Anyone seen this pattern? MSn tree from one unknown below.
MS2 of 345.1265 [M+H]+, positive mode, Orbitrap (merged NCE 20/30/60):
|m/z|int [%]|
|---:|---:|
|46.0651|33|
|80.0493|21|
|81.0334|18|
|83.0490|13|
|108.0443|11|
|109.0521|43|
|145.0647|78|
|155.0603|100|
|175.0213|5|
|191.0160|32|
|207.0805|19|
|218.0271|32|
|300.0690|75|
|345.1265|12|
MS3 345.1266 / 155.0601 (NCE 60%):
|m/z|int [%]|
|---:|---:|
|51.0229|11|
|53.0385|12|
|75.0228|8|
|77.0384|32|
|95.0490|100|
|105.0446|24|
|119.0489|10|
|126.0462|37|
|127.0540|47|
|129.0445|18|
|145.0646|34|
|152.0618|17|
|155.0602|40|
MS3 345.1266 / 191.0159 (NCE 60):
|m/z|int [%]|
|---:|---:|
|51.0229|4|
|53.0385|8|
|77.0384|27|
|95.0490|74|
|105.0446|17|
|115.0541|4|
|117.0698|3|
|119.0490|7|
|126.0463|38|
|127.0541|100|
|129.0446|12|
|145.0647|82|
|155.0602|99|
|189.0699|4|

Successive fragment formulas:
C18H21N2O3S+, minus C8H14N2O gives C10H7O2S+
Formula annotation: C18H20N2O3S. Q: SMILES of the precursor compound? CN(C)C(CNS(=O)(=O)c1ccc2ccccc2c1)c1ccco1.
